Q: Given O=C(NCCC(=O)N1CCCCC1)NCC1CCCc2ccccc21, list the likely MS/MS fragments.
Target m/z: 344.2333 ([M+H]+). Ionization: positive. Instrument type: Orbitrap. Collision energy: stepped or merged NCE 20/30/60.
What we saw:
- s (> 30 %): 86.0960 [C5H12N+] 140.1066 [C8H14NO+] 157.1332 [C8H17N2O+] 183.1127 [C9H15N2O2+]
- m (5–30 %): 69.0695 [C5H9+] 112.0753 [C6H10NO+] 145.1009 [C11H13+] 162.1274 [C11H16N+] 167.1179 [C9H15N2O+] 259.1438 [C15H19N2O2+] 344.2332 [C20H30N3O2+]
- w (≤ 5 %): 55.0540 [C4H7+] 84.0803 [C5H10N+] 91.0537 [C7H7+] 110.0597 [C6H8NO+] 117.0695 [C9H9+] 178.1228 299.1620 [C17H21N3O2+]
